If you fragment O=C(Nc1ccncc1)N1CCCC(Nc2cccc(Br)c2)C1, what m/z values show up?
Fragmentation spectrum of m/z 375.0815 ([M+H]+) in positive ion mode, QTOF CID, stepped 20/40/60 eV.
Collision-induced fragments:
strong (>30%): 84.082 121.040 255.049
Collision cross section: 176.0
